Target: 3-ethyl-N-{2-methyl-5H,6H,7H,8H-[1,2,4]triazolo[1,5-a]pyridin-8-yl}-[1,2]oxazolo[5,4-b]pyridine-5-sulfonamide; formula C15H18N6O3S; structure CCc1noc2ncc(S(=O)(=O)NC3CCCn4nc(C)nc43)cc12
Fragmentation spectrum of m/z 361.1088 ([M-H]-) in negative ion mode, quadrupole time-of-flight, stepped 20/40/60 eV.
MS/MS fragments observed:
# 30-100%
118.0171 / 361.1091
# 5-30%
82.0419 / 147.0562 / 181.9789 / 211.0187
# 0-5%
119.0247 / 120.0454 / 226.0302
Collision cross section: 181.1
